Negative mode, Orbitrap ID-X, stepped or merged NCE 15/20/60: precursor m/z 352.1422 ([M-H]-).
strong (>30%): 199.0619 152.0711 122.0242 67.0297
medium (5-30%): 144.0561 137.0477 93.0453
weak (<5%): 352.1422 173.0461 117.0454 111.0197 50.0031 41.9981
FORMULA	C18H19N5O3
SMILES	COc1ccc(OC)c(NC(=O)NCc2cccnc2-n2ccnc2)c1
